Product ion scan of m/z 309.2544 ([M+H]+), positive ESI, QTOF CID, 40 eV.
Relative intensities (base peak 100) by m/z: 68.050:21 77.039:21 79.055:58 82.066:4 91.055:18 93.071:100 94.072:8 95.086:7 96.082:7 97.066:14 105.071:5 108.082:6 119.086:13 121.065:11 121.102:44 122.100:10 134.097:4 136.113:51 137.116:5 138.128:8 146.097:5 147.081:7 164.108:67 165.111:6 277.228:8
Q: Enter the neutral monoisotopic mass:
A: 308.2464
Q: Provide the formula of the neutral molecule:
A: C18H32N2O2
Q: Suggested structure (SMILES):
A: COCC(CC(C)(C)C)NC(=O)N1C2CCC1CC1(CC1)C2
